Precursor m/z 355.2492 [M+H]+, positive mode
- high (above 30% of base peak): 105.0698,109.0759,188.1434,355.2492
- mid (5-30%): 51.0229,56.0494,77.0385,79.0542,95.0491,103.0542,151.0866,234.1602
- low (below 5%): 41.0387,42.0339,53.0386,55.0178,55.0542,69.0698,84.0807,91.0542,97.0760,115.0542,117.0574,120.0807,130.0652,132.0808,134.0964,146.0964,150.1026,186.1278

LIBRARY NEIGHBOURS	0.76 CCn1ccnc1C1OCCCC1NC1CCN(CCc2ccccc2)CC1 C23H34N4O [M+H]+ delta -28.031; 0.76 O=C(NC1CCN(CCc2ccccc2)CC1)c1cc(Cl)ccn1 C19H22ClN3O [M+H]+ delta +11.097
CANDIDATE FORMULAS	C21H30N4O (-0.1 ppm), C11H28F2N10O (+1.0 ppm), C18H31FN4O2 (-3.3 ppm), C20H34O5 (+3.7 ppm); 12 CHNOPSFCl formulas within 5 ppm
FORMULA	C21H30N4O
FRAGMENTS	188.1434 C13H18N+; 109.0759 C6H9N2+; 105.0698 C8H9+; 95.0491 C6H7O+; 56.0494 C3H6N+
RDBE	9
SMILES	Cc1c(CCC(=O)NC2CCN(CCc3ccccc3)CC2)cnn1C
INSTRUMENT	Orbitrap ID-X, MSn scans merged into one pseudo-MS2
COLLISION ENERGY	stepped or merged NCE 20/40/45/60
